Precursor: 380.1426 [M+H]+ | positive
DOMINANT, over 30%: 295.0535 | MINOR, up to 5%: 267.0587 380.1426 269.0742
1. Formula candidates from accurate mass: C21H21N3O2S (-0.3 ppm), C19H15F2N7 (-1.0 ppm), C12H21N5O9 (+3.7 ppm); 54 CHNOPSFCl formulas within 5 ppm
2. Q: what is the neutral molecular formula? C21H21N3O2S
3. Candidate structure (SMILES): O=C(CSc1nccn(-c2cccc3ccccc23)c1=O)NC1CCCC1
4. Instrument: Orbitrap ID-X
5. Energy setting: NCE 20
